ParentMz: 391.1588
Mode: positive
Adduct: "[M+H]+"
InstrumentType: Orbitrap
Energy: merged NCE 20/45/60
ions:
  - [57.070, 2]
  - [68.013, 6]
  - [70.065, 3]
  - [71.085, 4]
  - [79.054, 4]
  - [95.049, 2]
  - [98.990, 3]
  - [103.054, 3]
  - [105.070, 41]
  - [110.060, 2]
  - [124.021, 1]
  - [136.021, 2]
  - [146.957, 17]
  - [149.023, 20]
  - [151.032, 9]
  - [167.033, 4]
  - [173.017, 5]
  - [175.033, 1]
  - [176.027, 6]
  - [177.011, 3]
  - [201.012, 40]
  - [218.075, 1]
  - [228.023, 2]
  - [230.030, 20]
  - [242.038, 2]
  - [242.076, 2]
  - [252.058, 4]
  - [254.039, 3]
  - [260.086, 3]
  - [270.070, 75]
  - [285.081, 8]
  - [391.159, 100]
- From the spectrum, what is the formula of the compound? C22H22N4OS
- Key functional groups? benzene ring, pyrazole, thiazole
- Structure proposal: CCCc1[nH]n(-c2nc3ccccc3s2)c(=O)c1C=NCCc1ccccc1
- Identify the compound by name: 2-(1,3-benzothiazol-2-yl)-4-{[(2-phenylethyl)imino]methyl}-5-propyl-1,2-dihydro-3H-pyrazol-3-one
